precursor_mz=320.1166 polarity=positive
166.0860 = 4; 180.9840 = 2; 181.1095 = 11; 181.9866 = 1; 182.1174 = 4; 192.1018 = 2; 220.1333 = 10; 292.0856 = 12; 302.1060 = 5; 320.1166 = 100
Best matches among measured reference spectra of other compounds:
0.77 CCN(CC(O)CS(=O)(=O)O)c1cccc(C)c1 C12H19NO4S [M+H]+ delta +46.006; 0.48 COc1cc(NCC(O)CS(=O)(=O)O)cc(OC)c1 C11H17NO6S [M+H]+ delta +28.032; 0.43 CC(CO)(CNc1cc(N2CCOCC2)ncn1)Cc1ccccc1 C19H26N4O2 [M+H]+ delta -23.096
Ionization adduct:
[M+H]+
Possible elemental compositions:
C11H15F2N5O4 (+0.4 ppm), C13H21NO6S (+1.1 ppm), C15H18N3O3P (+2.3 ppm), C8H22ClN5O4S (+3.8 ppm), C15H23Cl2NO2 (-4.0 ppm); 26 CHNOPSFCl formulas within 5 ppm
MolecularFormula:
C13H21NO6S
Assign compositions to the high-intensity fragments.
302.1060 C13H20NO5S+; 292.0856 C11H18NO6S+; 220.1333 C13H18NO2+; 182.1174 C10H16NO2+; 181.1095 C10H15NO2+; 166.0860 C9H12NO2+
What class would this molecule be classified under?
Methoxybenzenes
Proposed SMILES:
CCN(CC(O)CS(=O)(=O)O)c1cc(OC)cc(OC)c1
Any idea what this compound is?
DAOS
Which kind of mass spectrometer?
Orbitrap ID-X
Collision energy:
NCE 20
